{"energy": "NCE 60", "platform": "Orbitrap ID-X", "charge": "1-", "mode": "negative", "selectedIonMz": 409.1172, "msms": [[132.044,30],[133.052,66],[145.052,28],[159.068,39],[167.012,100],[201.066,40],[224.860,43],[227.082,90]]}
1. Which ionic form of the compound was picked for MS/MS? [M-H]-
2. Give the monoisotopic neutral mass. 410.1258
3. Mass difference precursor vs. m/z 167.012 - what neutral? C14H14N2O2
4. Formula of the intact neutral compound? C20H19ClN6O2
5. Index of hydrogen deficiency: 14
6. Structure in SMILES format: c1(C(=O)OC)ccc2nc(C3CCN(c4ncnc5[nH]cc(Cl)c45)CC3)[nH]c2c1
